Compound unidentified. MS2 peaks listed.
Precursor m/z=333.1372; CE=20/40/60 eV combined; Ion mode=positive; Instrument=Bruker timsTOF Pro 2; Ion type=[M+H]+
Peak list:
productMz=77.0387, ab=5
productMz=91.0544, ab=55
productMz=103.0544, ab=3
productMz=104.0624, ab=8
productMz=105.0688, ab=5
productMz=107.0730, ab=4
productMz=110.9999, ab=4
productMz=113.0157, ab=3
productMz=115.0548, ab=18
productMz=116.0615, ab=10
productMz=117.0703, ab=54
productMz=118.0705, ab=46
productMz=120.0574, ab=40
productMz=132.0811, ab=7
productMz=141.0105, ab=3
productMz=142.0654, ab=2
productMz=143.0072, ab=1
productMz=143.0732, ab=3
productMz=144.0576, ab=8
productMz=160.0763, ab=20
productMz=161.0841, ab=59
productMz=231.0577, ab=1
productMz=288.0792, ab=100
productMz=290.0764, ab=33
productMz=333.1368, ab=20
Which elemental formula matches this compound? C18H21ClN2O2. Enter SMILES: CN(C)Cc1ccc(CNC(=O)COc2ccccc2Cl)cc1. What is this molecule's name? 2-(2-chlorophenoxy)-N-({4-[(dimethylamino)methyl]phenyl}methyl)acetamide.
